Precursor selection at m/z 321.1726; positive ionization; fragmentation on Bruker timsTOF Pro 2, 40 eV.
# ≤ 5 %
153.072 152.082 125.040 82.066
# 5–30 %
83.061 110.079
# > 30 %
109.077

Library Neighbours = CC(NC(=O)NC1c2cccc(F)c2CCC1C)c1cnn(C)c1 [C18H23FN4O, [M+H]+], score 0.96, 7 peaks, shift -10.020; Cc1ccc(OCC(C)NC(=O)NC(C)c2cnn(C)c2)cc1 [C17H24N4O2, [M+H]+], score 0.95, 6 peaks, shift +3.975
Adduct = [M+H]+
Candidate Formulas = C16H21FN4O2 (+1.5 ppm), C11H22ClFN8 (+4.1 ppm), C15H26ClFN2O2 (-4.2 ppm); 29 CHNOPSFCl formulas within 10 ppm
Formula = C16H21FN4O2
Smiles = CC(COc1ccccc1F)NC(=O)NC(C)c1cnn(C)c1
